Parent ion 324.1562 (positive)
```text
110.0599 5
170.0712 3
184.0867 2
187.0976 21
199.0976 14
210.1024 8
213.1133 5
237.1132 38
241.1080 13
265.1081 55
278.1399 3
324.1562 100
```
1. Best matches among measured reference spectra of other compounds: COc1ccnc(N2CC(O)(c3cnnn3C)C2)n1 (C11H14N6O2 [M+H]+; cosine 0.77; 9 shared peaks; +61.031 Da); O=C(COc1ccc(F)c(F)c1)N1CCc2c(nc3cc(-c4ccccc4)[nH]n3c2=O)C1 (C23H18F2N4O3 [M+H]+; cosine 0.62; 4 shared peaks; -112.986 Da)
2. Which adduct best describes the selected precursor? [M+H]+
3. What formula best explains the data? C16H17N7O
4. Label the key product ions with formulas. 241.1080 C13H13N4O+, 213.1133 C12H13N4+, 210.1024 C13H12N3+, 199.0976 C11H11N4+, 187.0976 C10H11N4+
5. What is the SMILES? Cc1cc(N2CC(O)(c3cnnn3C)C2)nc(-c2ccccn2)n1
6. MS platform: Orbitrap ID-X
7. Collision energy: NCE 20
